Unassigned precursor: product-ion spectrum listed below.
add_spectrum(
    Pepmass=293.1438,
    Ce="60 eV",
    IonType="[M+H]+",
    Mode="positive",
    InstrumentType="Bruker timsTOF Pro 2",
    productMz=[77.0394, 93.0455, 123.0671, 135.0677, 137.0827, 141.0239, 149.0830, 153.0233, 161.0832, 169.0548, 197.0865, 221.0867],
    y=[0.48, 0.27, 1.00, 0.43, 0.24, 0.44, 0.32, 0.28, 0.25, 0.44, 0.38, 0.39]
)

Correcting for [M+H]+, the parent compound comes out at 293.1438 - 1.0073 = 292.1365 Da.
Considering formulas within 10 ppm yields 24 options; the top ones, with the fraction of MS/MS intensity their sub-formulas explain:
C14H20N4OS +2.5 ppm, 100%
C12H25N2O2PS -3.1 ppm, 94%
C12H22FN2O3P +4.5 ppm, 100%
C16H21ClN2O +7.8 ppm, 91%
C15H21N2O2P +8.4 ppm, 91%
Result: C14H20N4OS (+2.5 ppm, RDBE 7). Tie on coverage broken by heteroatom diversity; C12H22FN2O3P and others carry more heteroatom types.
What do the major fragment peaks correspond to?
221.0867 C10H13N4S+, loss of C4H8O
169.0548 C6H9N4S+, loss of C8H12O
135.0677 C6H7N4+, loss of C8H14OS
123.0671 C5H7N4+, loss of C9H14OS
77.0394 C6H5+, loss of C8H16N4OS
Observed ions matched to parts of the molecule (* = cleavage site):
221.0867 *CN(C*)c1cc(N2CCSCC2)ncn1
Answer: C14H20N4OS, OCC1C2CN(c3cc(N4CCSCC4)ncn3)CC12
